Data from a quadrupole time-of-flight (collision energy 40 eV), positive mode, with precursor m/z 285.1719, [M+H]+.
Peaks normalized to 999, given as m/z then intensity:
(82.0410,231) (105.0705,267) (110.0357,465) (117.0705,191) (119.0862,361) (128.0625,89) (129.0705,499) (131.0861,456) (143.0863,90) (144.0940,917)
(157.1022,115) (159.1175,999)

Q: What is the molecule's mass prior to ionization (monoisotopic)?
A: 284.1637
Q: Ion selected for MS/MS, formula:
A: C16H21N4O+
Q: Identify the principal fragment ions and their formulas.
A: 159.1175 C12H15+; 144.0940 C11H12+; 131.0861 C10H11+; 129.0705 C10H9+; 119.0862 C9H11+; 110.0357 C4H4N3O+; 105.0705 C8H9+; 82.0410 C3H4N3+
Q: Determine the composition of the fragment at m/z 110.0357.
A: C4H4N3O+
Q: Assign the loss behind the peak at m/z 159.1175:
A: C4H6N4O
Q: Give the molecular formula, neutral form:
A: C16H20N4O
Q: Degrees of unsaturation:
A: 9
Q: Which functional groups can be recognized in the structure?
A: amide; benzene ring; pyrrolidine
Q: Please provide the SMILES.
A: Cc1ccc(C2CCCN2C(=O)Cc2nc[nH]n2)cc1C
